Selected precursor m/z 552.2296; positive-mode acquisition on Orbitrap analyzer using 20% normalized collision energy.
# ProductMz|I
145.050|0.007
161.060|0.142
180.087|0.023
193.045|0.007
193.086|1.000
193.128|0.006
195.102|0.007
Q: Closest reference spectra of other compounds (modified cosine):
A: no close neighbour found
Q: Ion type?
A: [M+NH4]+
Q: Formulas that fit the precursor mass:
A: C23H34O14 (+1.7 ppm), C17H35F5N4O5S2 (-2.1 ppm), C17H27F5N8O6 (-3.0 ppm); 236 CHNOPSFCl formulas within 5 ppm
Q: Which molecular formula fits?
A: C23H34O14
Q: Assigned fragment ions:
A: 193.086 C11H13O3+; 161.060 C10H9O2+
Q: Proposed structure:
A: OC1C(OCC=Cc2cc(OC)c(OC3OC(CO)C(O)C(O)C3O)c(OC)c2)OC(CO)C(O)C1O
Q: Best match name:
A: Isosyringinoside
